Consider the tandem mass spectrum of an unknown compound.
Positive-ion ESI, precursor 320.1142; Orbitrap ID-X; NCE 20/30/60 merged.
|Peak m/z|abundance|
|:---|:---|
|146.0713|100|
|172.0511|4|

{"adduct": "[M+H]+", "fragments": "172.0511 C9H6N3O+; 146.0713 C8H8N3+", "formula": "C17H13N5O2", "class": "Diazanaphthalenes / Naphthyridines", "groups": "urea; benzene ring; pyridine", "smiles": "Cc1nc2ccc(NC(=O)Nc3ccnc4cccnc34)cc2o1"}
